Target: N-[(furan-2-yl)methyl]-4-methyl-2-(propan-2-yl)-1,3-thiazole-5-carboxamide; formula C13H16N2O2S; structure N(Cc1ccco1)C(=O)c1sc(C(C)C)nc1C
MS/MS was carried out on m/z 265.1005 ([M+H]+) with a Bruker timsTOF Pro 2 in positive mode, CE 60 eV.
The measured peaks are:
70.9954[7] 81.0338[21](C5H5O+) 87.0265[7] 126.0380[100](C6H8NS+) 127.0453[44](C6H9NS+) 142.0693[9](C7H12NS+) 169.0436[28](C7H9N2OS+).
Collision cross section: 164.9
